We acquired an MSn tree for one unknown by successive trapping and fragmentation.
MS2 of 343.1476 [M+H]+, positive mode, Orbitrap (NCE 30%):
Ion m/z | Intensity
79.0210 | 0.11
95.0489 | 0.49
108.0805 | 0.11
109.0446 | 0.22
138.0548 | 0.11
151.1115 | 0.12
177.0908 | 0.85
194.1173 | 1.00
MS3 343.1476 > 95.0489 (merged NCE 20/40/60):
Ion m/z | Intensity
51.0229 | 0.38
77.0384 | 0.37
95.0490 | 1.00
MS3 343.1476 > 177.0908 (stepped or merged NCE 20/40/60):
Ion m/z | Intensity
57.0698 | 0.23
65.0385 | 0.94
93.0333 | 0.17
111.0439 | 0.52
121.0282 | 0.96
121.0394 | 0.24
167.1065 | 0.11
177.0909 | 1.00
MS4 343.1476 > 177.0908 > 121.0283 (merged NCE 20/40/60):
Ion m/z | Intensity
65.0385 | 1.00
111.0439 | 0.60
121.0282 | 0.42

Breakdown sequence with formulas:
C19H23N2O2S+ -(C13H16N2OS)-> C6H7O+
C19H23N2O2S+ -(C8H10N2S)-> C11H13O2+ -(C4H8)-> C7H5O2+
{"formula": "C19H22N2O2S", "smiles": "CCCCOc1cccc(C(=O)NC(=S)Nc2ccc(C)cc2)c1"}
